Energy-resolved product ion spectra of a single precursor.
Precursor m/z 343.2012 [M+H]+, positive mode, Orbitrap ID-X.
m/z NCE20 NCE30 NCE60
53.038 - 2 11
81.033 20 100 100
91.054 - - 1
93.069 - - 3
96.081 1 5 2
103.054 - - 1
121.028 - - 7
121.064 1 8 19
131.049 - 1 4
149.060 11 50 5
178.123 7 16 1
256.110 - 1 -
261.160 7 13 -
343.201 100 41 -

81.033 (C5H5O+) becomes the base peak at high energy, while 343.201 (C20H27N2O3+) holds that role at low energy.
Question: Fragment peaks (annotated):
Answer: 261.160 C15H21N2O2+; 178.123 C11H16NO+; 149.060 C9H9O2+; 121.064 C8H9O+; 81.033 C5H5O+; 53.038 C4H5+
Question: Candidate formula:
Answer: C20H26N2O3
Question: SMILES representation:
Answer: c1cccc(OCC)c1C(=O)NCC1CCN(Cc2ccco2)CC1
